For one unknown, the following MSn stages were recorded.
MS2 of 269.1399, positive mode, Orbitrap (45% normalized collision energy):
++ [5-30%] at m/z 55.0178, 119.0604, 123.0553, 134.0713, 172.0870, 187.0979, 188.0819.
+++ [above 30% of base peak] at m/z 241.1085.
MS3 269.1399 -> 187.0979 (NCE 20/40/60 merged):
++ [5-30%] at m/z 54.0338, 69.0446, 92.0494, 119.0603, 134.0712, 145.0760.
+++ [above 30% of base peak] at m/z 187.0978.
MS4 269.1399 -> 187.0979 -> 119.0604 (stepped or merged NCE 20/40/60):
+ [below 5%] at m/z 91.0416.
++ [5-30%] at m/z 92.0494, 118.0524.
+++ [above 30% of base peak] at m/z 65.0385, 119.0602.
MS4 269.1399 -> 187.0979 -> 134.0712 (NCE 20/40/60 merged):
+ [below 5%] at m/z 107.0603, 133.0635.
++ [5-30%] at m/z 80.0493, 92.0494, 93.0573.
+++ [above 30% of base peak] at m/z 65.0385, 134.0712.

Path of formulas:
C15H17N4O+ -(C5H6O)-> C10H11N4+ -(C3H4N2)-> C7H7N2+
C15H17N4O+ -(C5H6O)-> C10H11N4+ -(C3H3N)-> C7H8N3+
Q: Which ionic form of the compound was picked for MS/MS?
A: [M+H]+
Q: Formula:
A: C15H16N4O
Q: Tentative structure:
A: o1nc(CCn2cnc3ccccc32)nc1C1CCC1
